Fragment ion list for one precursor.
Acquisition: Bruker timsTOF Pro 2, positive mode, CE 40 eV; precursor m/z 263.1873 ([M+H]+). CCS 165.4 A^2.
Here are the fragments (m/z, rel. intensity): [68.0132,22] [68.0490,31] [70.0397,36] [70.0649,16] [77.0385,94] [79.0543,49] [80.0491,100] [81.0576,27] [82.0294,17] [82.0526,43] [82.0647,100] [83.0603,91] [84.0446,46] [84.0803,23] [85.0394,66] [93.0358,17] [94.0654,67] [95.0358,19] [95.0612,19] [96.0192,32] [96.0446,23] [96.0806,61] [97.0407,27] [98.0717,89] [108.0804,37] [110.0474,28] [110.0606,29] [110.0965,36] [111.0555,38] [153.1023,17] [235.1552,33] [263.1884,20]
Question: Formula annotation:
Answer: C14H22N4O
Question: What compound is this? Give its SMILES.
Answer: C1CCC1CN(CC1CC1)C(=O)c1cnnn1CC
